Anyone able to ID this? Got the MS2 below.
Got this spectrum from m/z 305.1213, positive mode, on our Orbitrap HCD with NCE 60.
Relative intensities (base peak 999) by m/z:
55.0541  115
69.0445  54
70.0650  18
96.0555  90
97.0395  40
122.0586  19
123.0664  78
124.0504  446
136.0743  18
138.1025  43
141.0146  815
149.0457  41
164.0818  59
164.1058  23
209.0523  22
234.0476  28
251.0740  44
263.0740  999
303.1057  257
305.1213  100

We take [M+H]+, so the intact neutral weighs 305.1213 - 1.0073 = 304.1140 Da.
19 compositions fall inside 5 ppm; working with C15H14F2N4O (+1.5 ppm; RDBE 10).
Assign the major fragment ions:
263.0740 C12H9F2N4O+, loss of C3H6
251.0740 C11H9F2N4O+, loss of C4H6
149.0457 C6H5N4O+, loss of C9H10F2
141.0146 C7H3F2O+, loss of C8H12N4
124.0504 C5H6N3O+, loss of C10H9F2N
123.0664 C5H7N4+, loss of C10H8F2O
96.0555 C4H6N3+, loss of C11H9F2NO
55.0541 C4H7+, loss of C11H8F2N4O
Interpreted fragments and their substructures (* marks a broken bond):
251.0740 *N(*)c1ncc(NC(=O)c2cc(F)cc(F)c2)cn1
141.0146 *C(=O)c1cc(F)cc(F)c1
124.0504 *C(=O)Nc1cnc(*)nc1
96.0555 *Nc1cnc(*)nc1
Answer: 3,5-DIFLUORO-N-[2-(PYRROLIDIN-1-YL)PYRIMIDIN-5-YL]BENZAMIDE; C15H14F2N4O; O=C(Nc1cnc(N2CCCC2)nc1)c1cc(F)cc(F)c1
